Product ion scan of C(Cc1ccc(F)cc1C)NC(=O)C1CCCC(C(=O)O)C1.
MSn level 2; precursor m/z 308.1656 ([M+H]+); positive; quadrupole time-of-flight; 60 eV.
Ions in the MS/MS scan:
115.0550/100 91.0551/52 137.0768/45 117.0705/41 109.0455/18
135.0614/17 81.0709/11 122.0533/6 79.0551/5 102.0472/3
101.0391/3 111.0610/2
CCS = 170.8
